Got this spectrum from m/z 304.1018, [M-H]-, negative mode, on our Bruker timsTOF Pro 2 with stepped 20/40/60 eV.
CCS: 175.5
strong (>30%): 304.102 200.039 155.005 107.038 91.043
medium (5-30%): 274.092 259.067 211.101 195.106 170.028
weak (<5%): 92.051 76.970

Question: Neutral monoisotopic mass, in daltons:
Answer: 305.1086
Question: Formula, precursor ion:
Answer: C16H18NO3S-
Question: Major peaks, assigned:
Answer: 274.092 C15H16NO2S-; 259.067 C14H13NO2S-; 200.039 C8H10NO3S-; 155.005 C6H5NO2S-; 91.043 C6H5N-
Question: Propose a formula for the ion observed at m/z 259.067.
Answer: C14H13NO2S-
Question: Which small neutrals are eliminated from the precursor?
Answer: CH2O (formaldehyde) to 274.092
Question: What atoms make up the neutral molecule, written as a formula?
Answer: C16H19NO3S
Question: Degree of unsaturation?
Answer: 8
Question: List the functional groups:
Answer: sulfone; alcohol; aniline nitrogen; benzene ring
Question: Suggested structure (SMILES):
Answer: Cc1ccccc1CNc1ccc(S(=O)(=O)CCO)cc1
